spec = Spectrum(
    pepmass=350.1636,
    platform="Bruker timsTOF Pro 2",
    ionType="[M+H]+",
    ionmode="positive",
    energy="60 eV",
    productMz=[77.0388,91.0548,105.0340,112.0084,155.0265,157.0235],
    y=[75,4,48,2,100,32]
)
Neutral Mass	349.1557
Fragments	155.0265 C8H8ClO+, 105.0340 C7H5O+, 77.0388 C6H5+
Formula	C18H24ClN3O2
Rdbe	8
Smiles	CCc1nnc(C2CCCN(Cc3ccc(OC)c(Cl)c3)C2C)o1
Name	(2S,3S)-1-[(3-chloro-4-methoxyphenyl)methyl]-3-(5-ethyl-1,3,4-oxadiazol-2-yl)-2-methylpiperidine
